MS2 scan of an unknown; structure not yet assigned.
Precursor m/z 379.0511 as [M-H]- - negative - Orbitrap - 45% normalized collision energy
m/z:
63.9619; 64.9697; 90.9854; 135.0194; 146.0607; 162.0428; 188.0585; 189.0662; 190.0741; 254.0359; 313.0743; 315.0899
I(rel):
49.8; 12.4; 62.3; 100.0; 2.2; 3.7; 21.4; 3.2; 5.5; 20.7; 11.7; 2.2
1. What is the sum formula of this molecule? C17H17ClN2O4S
2. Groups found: amide, sulfone, benzene ring, pyridine, aryl chloride
3. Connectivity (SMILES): O=C(Nc1ccc(=O)n(Cc2ccccc2Cl)c1)C1CCS(=O)(=O)C1
